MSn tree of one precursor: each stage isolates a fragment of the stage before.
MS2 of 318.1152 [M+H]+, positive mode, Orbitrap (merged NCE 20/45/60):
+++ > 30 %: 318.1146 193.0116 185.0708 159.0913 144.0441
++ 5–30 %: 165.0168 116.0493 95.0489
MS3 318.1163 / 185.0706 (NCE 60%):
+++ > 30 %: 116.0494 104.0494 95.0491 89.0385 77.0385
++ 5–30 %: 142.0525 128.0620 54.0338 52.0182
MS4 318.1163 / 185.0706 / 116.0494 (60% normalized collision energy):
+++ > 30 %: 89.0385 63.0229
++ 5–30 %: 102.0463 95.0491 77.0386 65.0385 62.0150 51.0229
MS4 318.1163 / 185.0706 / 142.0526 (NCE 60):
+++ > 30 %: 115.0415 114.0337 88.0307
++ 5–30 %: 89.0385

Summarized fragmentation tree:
C15H14F2N5O+, minus C4H5F2N3 gives C11H9N2O+, minus C2H3O gives C9H6N2+
Formula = C15H13F2N5O
Smiles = Cc1nn(-c2ccccc2)cc1C(=O)Nc1cnn(C(F)F)c1
